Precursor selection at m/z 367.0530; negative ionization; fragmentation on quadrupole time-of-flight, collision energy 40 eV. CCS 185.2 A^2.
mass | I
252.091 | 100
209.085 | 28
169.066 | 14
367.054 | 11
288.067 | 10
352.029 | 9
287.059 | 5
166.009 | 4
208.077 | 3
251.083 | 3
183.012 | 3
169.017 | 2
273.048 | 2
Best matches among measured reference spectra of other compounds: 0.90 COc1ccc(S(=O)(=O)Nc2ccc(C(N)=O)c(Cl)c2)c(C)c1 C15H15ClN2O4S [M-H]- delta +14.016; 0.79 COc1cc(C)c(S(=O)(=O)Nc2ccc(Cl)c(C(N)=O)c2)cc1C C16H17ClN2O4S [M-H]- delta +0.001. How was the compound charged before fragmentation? [M-H]-. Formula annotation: C16H17ClN2O4S. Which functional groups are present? amide; methoxy; aniline nitrogen; sulfonamide; benzene ring; aryl chloride. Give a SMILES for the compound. Clc1cc(NS(=O)(=O)c2cc(C)c(OC)cc2C)ccc1C(N)=O. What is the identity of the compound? 2-chloro-4-(4-methoxy-2,5-dimethylbenzenesulfonamido)benzamide.
